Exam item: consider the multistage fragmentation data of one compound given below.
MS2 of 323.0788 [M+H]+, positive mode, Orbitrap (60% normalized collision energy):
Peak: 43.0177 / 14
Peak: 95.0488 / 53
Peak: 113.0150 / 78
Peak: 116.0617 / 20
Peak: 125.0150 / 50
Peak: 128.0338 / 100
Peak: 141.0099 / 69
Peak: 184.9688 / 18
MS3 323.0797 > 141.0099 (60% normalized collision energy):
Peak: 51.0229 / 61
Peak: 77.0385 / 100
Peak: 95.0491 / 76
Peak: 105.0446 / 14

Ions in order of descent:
C15H16ClN2O4+ -(C8H10N2O3)-> C7H6ClO+
- Which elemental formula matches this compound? C15H15ClN2O4
- Give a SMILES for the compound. CCC(NC(=O)c1ncoc1C)(C(=O)O)c1ccc(Cl)cc1
